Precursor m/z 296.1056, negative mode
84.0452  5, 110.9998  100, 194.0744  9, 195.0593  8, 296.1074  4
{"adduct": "[M-H]-", "formula": "C15H20ClNO3", "smiles": "O=C(O)CCCNC1(c2ccc(Cl)cc2)CCOCC1", "instrument": "Bruker timsTOF Pro 2", "collision_energy": "40 eV", "ccs": "190.6"}
